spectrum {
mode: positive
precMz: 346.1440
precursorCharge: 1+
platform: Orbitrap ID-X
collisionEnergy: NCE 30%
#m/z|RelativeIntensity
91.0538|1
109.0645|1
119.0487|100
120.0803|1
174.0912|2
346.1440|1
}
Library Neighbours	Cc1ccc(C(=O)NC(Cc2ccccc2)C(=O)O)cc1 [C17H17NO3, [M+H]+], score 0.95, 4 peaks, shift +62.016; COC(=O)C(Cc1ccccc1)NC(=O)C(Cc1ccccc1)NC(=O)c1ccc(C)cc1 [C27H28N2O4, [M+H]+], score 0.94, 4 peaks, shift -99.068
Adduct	[M+H]+
Formula	C22H19NO3
Groups	ester, amide, benzene ring
Smiles	c1ccc(NC(=O)c2cccc(C)c2)cc1OC(=O)c1cccc(C)c1
